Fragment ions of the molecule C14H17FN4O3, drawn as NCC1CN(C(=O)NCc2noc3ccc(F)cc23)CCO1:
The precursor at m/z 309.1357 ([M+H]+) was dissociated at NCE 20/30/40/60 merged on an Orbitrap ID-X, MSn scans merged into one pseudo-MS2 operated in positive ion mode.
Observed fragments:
[[45.0335, 56] (C2H5O+);[56.0493, 405] (C3H6N+);[70.0650, 70] (C4H8N+);[74.0598, 198] (C3H8NO+);[88.0755, 116] (C4H10NO+);[98.0599, 65] (C5H8NO+);[100.0755, 191] (C5H10NO+);[117.1020, 999] (C5H13N2O+);[125.0707, 66] (C6H9N2O+);[143.0814, 185] (C6H11N2O2+);[309.1358, 142] (C14H18FN4O3+)]
